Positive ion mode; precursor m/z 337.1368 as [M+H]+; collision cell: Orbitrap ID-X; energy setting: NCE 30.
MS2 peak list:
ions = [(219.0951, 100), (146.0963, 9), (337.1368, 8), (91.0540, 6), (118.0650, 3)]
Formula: C20H20N2OS
Smiles: CCN(C(=O)Cc1ccccc1)c1nc(-c2ccc(C)cc2)cs1
